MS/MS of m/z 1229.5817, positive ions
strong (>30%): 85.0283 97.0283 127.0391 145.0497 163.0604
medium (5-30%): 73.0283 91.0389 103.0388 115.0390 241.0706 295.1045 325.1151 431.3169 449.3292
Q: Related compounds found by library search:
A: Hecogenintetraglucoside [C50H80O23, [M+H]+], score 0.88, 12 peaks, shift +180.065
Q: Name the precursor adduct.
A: [M+H]+
Q: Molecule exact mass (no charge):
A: 1228.5724
Q: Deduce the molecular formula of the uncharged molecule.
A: C56H92O29
Q: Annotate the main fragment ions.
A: 163.0604 C6H11O5+, 145.0497 C6H9O4+, 127.0391 C6H7O3+, 97.0283 C5H5O2+, 85.0283 C4H5O2+
Q: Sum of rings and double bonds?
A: 11
Q: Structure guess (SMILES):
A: CC1CCC2(OC1)OC1C(O)C3C4CCC5CC(OC6OC(CO)C(OC7OC(CO)C(O)C(OC8OCC(O)C(O)C8O)C7OC7OC(CO)C(O)C(OC8OC(CO)C(O)C(O)C8O)C7O)C(O)C6O)C(O)CC5(C)C4CCC3(C)C1C2C
Q: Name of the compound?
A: Digitonin
Q: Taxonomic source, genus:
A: Digitalis
Q: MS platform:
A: Orbitrap ID-X
Q: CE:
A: 20% (normalized)
